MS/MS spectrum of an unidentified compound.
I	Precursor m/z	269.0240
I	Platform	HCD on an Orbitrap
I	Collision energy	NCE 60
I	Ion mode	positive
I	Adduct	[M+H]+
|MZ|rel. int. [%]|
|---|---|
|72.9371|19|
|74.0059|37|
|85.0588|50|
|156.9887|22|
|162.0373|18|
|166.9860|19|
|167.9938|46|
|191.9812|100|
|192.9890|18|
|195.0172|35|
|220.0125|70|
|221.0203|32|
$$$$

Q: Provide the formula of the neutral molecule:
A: C11H12N2S3
Q: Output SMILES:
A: CSc1nc2sc3c(c2c(=S)[nH]1)CCCC3
